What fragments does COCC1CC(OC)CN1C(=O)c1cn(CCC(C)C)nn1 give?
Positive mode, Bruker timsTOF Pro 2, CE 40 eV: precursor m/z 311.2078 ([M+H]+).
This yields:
"71.0854","104" (C5H11+)|"80.0498","211" (C5H6N+)|"82.0652","306" (C5H8N+)|"84.0447","96" (C4H6NO+)|"84.0809","76" (C5H10N+)|"94.0655","121" (C6H8N+)|"97.0650","122" (C6H9O+)|"98.0606","73" (C5H8NO+)|"98.0964","124" (C6H12N+)|"100.0754","86" (C5H10NO+)|"114.0913","175" (C6H12NO+)|"122.0964","76"|"140.1073","226"|"181.0972","166"|"209.1036","208" (C9H13N4O2+)|"211.1080","1000"
